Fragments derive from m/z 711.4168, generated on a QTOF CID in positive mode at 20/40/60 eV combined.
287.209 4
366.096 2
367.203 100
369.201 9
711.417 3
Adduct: [2M+Na]+
Formula: C17H32N2O3S
Precursor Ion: C34H64N4NaO6S2+
Rdbe: 3
Smiles: CCC1CCCCC1CNC(=O)NC1CCC(S(C)(=O)=O)CC1
Name: 3-[(2-ethylcyclohexyl)methyl]-1-[(1s,4s)-4-methanesulfonylcyclohexyl]urea
